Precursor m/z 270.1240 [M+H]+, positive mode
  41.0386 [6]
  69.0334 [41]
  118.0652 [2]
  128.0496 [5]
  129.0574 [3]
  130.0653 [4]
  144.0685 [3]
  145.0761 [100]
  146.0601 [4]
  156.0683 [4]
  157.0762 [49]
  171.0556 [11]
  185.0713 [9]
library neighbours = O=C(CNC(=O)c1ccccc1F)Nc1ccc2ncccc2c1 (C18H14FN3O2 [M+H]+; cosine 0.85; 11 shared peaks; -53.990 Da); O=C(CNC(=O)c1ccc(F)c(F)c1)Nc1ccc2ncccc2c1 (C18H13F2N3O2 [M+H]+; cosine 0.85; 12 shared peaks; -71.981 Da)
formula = C15H15N3O2
groups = amide; benzene ring; pyridine
smiles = O=C(CNC(=O)C1CC1)Nc1cccc2ncccc12
instrument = Orbitrap ID-X
collision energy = NCE 60%
